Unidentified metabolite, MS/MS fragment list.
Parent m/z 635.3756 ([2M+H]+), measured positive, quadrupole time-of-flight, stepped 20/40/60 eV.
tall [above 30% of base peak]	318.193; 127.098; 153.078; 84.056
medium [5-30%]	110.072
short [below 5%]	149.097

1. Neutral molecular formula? C16H23N5O2
2. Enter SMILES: c1cc(CNC(=O)NC(C)c2nncn2C)cc(OCCC)c1
